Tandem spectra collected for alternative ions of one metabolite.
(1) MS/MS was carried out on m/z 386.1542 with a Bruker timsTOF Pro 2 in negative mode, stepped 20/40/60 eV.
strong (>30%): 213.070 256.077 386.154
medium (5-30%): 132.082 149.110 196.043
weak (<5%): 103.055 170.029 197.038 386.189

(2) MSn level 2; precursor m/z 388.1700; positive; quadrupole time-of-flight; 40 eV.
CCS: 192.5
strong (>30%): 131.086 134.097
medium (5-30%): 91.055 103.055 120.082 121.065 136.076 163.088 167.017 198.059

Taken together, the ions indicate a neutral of 387.1615 from 386.1542 as [M-H]-, 387.1627 from 388.1700 as [M+H]+.
{"formula": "C20H25N3O3S", "fragments": "from the [M-H]- precursor, 213.070 C9H13N2O2S-, 196.043 C9H10NO2S-, 149.110 C9H13N2-, 132.082 C9H10N-", "smiles": "CNS(=O)(=O)c1ccc(C(C)NC(=O)NC2(C)Cc3ccccc3C2)cc1", "name": "3-(2-methyl-2,3-dihydro-1H-inden-2-yl)-1-{1-[4-(methylsulfamoyl)phenyl]ethyl}urea"}
